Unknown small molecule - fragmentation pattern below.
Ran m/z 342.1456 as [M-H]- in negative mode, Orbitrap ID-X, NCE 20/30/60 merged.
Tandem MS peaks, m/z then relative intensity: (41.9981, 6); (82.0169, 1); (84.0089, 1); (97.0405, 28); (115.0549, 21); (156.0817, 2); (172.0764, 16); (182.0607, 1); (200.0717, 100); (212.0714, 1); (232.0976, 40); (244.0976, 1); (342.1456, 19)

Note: [M-H]- assumed; M = 342.1456 + 1.0073 = 343.1529 Da.
My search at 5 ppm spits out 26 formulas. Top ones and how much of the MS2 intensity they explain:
C18H21N3O4 -1.0 ppm, 100%
C12H22N7O3P +2.0 ppm, 99%
C11H18FN9O3 +3.5 ppm, 100%
Candidate C18H21N3O4 preferred (-1.0 ppm, RDBE 10); candidates such as C11H18FN9O3 achieve the same coverage only with more heteroatom kinds.
Fragment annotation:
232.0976 C13H14NO3-, loss of C5H6N2O
200.0717 C12H10NO2-, loss of C6H10N2O2
172.0764 C11H10NO-, loss of C7H10N2O3
115.0549 C9H7-, loss of C9H13N3O4
97.0405 C4H5N2O-, loss of C14H15NO3
41.9981 CNO-, loss of C17H20N2O3; cyanate
Product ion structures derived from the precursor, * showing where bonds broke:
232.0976 *C(NC(=O)C1Cc2ccccc2C1)C(=O)OC
200.0717 *C(=O)C(*)NC(=O)C1Cc2ccccc2C1
172.0764 *C(*)NC(=O)C1Cc2ccccc2C1
115.0549 *C1Cc2ccccc2C1
Spectrum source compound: COC(=O)C(Cc1c[nH]n(C)c1=O)NC(=O)C1Cc2ccccc2C1, C18H21N3O4.
